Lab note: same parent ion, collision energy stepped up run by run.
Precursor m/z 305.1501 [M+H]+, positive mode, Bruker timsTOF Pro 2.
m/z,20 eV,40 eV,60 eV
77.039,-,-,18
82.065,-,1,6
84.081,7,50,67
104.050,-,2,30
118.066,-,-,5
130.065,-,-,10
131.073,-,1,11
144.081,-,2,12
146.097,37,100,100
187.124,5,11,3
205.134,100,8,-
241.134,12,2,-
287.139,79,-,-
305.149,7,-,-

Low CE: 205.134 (C12H17N2O+) most intense. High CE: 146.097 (C10H12N+) most intense.
fragments	287.139 C16H19N2O3+, 241.134 C15H17N2O+, 205.134 C12H17N2O+, 187.124 C12H15N2+, 146.097 C10H12N+, 144.081 C10H10N+, 131.073 C9H9N+, 104.050 C7H6N+
formula	C16H20N2O4
smiles	C1CCN(c2ccccc2)C(=O)C1N(C)C(=O)CCC(=O)O
name	3-[methyl(2-oxo-1-phenylpiperidin-3-yl)carbamoyl]propanoic acid
